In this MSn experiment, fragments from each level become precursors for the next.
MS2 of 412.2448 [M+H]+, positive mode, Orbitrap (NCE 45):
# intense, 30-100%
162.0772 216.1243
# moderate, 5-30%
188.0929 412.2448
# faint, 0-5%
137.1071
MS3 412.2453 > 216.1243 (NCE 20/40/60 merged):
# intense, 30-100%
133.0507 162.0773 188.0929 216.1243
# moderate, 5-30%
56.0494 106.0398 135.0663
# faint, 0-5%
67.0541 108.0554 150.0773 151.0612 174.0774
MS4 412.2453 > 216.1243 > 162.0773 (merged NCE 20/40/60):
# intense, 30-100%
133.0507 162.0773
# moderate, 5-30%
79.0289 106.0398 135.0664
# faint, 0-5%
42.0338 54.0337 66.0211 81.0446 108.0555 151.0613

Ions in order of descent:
C21H30N7O2+ -(C10H16N2O2)-> C11H14N5+ -(C4H6)-> C7H8N5+
{"formula": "C21H29N7O2", "smiles": "CC(=O)N1CCN(CC#CCOC2CCN(c3ncnc4c3ncn4C)CC2)CC1"}
